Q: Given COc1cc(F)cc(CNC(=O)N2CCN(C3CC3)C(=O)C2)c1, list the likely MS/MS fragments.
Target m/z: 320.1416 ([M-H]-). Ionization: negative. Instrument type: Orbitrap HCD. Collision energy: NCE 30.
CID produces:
STRONG, above 30% of base peak: 139.0871 | MEDIUM, 5-30%: 70.0293	82.0292	150.0356	180.0456	237.0671
